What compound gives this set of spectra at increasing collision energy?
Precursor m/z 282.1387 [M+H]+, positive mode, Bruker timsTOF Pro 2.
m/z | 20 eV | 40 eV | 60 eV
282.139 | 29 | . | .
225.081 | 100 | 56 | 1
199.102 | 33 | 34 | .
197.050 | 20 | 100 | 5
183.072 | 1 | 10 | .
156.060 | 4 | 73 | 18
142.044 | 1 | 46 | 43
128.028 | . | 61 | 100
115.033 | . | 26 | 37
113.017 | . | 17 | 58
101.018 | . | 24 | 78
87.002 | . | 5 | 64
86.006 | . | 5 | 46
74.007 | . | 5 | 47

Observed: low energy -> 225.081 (C9H13N4OS+) base peak; high energy -> 128.028 (C4H6N3S+) base peak.
FRAGMENTS: 225.081 C9H13N4OS+, 199.102 C8H15N4S+, 197.050 C7H9N4OS+, 183.072 C7H11N4S+, 156.060 C6H10N3S+, 142.044 C5H8N3S+, 128.028 C4H6N3S+, 113.017 C4H5N2S+
FORMULA: C12H19N5OS
SMILES: Cc1nsc(N2CCCN(C(=O)NC3CC3)CC2)n1
NAME: N-cyclopropyl-4-(3-methyl-1,2,4-thiadiazol-5-yl)-1,4-diazepane-1-carboxamide
